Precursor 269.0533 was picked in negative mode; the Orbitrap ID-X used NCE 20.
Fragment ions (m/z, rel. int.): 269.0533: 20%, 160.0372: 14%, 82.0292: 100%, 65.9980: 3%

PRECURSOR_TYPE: [M-H]-. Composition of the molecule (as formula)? C12H9F3N2O2. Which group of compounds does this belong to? Benzenoids > Benzene and substituted derivatives > Anilides. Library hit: leflunomide. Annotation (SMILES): C(F)(F)(F)c1ccc(NC(=O)c2cnoc2C)cc1.
